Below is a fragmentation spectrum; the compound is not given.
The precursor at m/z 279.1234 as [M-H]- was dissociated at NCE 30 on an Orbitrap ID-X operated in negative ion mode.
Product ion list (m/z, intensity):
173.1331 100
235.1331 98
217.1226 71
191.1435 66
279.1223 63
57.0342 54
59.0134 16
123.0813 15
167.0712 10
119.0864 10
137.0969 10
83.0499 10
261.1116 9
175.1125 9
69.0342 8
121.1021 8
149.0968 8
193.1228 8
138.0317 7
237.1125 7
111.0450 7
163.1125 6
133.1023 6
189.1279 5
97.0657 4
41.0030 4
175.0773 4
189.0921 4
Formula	C15H20O5
Smiles	C=C1C(=O)OC2C1CCC(C)C1(CCC(=O)O1)C2(C)O
